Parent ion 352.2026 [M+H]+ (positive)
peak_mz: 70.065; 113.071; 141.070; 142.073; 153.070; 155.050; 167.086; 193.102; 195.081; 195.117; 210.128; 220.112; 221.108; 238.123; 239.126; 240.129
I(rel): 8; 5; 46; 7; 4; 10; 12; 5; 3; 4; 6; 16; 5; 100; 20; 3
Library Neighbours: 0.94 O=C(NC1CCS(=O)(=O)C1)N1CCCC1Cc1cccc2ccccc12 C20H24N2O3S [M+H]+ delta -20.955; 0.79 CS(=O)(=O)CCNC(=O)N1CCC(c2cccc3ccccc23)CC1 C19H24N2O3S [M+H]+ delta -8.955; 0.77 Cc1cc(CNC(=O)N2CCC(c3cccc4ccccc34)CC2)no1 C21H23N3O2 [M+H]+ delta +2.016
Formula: C21H25N3O2
Fragments: 238.123 C16H16NO+, 221.108 C15H13N2+, 220.112 C16H14N+, 210.128 C15H16N+, 193.102 C15H13+, 167.086 C13H11+, 141.070 C11H9+, 70.065 C4H8N+
Smiles: CN1CCC(NC(=O)N2CCCC2Cc2ccc3ccccc3c2)C1=O
Instrument: Bruker timsTOF Pro 2
Collision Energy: 40 eV
Ccs: 176.2
